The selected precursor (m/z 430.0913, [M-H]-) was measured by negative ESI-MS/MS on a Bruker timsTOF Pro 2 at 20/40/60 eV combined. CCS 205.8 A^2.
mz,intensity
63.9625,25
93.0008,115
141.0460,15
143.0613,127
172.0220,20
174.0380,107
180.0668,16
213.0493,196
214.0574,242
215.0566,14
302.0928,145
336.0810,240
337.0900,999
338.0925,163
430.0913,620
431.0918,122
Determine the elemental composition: C20H21N3O4S2. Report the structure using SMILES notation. CCS(=O)(=O)N1CCc2cc(-c3csc(CC(=O)NCc4ccco4)n3)ccc21.
